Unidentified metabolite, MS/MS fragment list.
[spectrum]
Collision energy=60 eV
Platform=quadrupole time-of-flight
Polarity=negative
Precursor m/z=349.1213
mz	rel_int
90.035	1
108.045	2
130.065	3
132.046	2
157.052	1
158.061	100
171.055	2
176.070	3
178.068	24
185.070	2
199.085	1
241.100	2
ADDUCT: [M-H]-
FORMULA: C17H19FN2O5
SMILES: O=C(O)CC1CN(C(=O)c2cc(N3CCCC3=O)ccc2F)CCO1
